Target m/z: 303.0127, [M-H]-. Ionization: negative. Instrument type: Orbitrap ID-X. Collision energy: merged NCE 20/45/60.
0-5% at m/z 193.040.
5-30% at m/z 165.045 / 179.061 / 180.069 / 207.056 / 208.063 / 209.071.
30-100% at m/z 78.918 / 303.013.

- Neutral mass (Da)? 304.0211
- Precursor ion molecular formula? C14H12BrN2O-
- Identify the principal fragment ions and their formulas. 209.071 C13H9N2O-, 208.063 C13H8N2O-, 207.056 C13H7N2O-, 180.069 C12H8N2-, 179.061 C12H7N2-, 78.918 Br-
- Fragment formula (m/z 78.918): Br-
- Which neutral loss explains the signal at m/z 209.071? CH3Br
- What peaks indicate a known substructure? 78.918 = bromide
- What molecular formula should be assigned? C14H13BrN2O
- Hydrogen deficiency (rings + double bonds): 9
- Ontology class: Benzenoids > Benzene and substituted derivatives > Phenylpropanes
- Structural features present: phenol, nitrile, benzene ring, aryl bromide
- Best-matching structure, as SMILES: C(=C(C#N)C#N)c1cc(Br)c(O)c(C(C)(C)C)c1
